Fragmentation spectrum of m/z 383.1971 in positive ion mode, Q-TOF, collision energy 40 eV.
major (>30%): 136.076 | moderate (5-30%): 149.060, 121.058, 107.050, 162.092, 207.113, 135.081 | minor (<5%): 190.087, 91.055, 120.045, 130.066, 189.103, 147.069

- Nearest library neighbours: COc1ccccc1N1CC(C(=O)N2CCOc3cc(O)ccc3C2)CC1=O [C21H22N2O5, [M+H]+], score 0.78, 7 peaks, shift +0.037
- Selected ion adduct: [M+H]+
- What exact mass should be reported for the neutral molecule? 382.1893
- Possible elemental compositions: C22H32ClFS (+0.3 ppm), C15H26N8O2S (-0.3 ppm), C22H26N2O4 (+1.5 ppm), C18H33F2O2PS (-2.3 ppm), C12H30N8O2S2 (-9.1 ppm); 73 CHNOPSFCl formulas within 10 ppm
- Determine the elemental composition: C22H26N2O4
- Can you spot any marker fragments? 91.055 = benzyl/tropylium
- Substructures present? amide; lactam; methoxy; benzene ring
- Molecular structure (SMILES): CCOc1ccccc1CCC(=O)NC1CCN(c2ccccc2OC)C1=O
